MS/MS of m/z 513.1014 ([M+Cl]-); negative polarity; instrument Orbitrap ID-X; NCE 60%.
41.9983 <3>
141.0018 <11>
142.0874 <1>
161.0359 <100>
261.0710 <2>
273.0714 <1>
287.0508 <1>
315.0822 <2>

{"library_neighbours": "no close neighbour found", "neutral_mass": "478.1311", "formula": "C24H22N4O5S", "precursor_ion": "C24H22ClN4O5S-", "fragments": "161.0359 C8H5N2O2-, 141.0018 C6H5O2S-", "diagnostic_ions": "41.9983 = cyanate", "smiles": "c1ccc2c(c1)c(=O)[nH]c(=O)n2CCC(=O)Nc1ccc(C)c(NS(=O)(=O)c2ccccc2)c1"}
